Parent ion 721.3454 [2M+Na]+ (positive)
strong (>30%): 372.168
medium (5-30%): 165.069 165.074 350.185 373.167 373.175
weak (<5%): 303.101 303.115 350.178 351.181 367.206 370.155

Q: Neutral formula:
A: C21H23N3O2
Q: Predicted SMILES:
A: CN(C(=O)CNC(=O)C1CCCN1)C1c2ccccc2-c2ccccc21
Q: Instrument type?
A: Bruker timsTOF Pro 2
Q: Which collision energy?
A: stepped 20/40/60 eV
Q: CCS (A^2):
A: 261.9
